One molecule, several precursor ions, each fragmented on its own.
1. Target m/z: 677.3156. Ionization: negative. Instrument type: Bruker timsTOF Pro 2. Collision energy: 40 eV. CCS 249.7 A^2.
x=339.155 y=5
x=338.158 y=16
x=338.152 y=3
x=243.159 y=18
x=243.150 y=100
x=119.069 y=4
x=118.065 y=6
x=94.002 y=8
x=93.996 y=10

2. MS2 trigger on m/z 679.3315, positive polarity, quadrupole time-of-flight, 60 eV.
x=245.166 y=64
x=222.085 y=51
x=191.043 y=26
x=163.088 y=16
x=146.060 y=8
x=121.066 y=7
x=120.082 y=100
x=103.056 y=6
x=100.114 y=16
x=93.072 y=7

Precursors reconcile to 339.1614 from 677.3156 as [2M-H]-; 339.1621 from 679.3315 as [2M+H]+.
FORMULA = C16H25N3O3S
FRAGMENTS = from the [2M-H]- precursor, 243.150 C15H19N2O-, 118.065 C8H8N-, 93.996 CH4NO2S-
SMILES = CNS(=O)(=O)Cc1ccc(CNC(=O)NC2CCCCC2)cc1
